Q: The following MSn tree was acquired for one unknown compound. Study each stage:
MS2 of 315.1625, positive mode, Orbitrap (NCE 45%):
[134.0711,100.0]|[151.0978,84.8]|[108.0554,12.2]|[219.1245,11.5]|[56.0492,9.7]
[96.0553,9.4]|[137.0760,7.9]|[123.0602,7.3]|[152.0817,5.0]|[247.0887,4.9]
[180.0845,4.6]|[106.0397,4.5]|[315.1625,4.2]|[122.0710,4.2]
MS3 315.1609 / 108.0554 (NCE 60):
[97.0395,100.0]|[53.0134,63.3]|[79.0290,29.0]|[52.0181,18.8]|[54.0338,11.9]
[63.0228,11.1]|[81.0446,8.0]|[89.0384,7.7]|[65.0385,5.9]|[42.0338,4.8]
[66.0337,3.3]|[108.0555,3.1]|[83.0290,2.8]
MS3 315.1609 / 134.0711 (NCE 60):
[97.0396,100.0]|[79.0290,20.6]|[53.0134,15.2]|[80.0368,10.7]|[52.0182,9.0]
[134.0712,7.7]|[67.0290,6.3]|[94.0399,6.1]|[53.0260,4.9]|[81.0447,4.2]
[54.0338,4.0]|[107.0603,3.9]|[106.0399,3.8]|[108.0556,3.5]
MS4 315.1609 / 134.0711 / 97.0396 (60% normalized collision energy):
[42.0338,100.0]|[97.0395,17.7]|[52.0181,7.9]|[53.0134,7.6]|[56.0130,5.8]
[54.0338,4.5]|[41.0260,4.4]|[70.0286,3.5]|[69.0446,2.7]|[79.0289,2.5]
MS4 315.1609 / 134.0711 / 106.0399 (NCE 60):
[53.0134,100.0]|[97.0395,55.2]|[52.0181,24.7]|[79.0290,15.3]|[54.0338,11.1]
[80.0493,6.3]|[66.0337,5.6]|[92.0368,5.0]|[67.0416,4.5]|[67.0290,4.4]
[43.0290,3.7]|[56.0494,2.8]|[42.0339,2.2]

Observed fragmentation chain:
C17H20FN4O+, minus C12H14FNO gives C5H6N3+
C17H20FN4O+, minus C10H12FNO gives C7H8N3+, minus C2H4 gives C5H4N3+
Ionized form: [M+H]+
Anyone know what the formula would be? C17H19FN4O
Annotated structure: c1ccnc(NC2CN(C(=O)CCc3ccc(C)c(F)c3)C2)n1
